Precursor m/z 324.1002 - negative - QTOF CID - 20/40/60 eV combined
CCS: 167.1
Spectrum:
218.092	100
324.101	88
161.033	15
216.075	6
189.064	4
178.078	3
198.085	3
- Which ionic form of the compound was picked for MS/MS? [M-H]-
- Assigned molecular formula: C12H18F3N3O2S
- Top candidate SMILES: CCCS(=O)(=O)N1CCC(c2nc(C(F)(F)F)c[nH]2)CC1
